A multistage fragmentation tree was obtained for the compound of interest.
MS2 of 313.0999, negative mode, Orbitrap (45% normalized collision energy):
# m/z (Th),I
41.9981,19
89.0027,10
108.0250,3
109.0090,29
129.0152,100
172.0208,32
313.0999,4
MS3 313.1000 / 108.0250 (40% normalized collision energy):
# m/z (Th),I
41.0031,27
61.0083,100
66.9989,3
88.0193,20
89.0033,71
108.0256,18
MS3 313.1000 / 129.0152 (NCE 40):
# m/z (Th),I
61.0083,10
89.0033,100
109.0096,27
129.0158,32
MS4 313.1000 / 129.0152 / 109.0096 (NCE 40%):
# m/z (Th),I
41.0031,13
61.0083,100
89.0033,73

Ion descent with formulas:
C14H15F2N2O4-, minus C8H12FNO4 gives C6H3FN-
Adduct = [M-H]-
Formula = C14H16F2N2O4
Smiles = O=C(NCCC(=O)N1CCOCC1)c1c(F)ccc(O)c1F
